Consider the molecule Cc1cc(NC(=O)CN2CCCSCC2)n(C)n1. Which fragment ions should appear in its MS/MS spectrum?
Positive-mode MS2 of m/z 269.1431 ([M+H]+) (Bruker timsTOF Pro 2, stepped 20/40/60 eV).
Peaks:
M 5 to 30%: 102.0376, 269.1437
S over 30%: 87.0268, 130.0690
